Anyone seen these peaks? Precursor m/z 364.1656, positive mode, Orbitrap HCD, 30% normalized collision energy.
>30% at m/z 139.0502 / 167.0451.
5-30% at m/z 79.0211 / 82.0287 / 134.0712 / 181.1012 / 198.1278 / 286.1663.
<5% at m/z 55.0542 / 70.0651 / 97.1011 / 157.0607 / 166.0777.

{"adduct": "[M+H]+", "diagnostic_ions": "70.0651 = pyrrolinium (proline/pyrrolidine immonium)", "formula": "C21H21N3O3", "groups": "amide; benzene ring; pyrrolidine; pyrimidine", "smiles": "Cn1c(=O)ccn(CC(=O)N2CCCC2c2cccc3ccccc23)c1=O"}
